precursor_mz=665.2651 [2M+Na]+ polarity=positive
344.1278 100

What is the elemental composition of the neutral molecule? C17H20FNO4
Instrument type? Bruker timsTOF Pro 2
CE: 20 eV
Collision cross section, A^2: 241.9
